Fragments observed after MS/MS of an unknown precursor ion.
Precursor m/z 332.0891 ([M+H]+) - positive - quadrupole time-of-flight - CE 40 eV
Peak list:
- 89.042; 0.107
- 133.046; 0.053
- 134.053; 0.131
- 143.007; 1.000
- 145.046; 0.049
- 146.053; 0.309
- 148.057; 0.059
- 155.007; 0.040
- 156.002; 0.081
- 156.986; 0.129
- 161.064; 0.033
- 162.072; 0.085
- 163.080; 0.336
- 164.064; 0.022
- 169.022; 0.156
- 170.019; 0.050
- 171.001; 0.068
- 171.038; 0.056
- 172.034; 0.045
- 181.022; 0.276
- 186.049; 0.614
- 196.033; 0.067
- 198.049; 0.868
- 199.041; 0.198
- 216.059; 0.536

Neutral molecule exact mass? 331.0809. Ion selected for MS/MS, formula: C15H20ClFNO2S+. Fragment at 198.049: C10H10ClFN+. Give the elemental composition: C15H19ClFNO2S. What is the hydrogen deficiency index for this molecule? 6. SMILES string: CC(C)SCC(=O)NC1CCOC1c1ccc(Cl)c(F)c1.
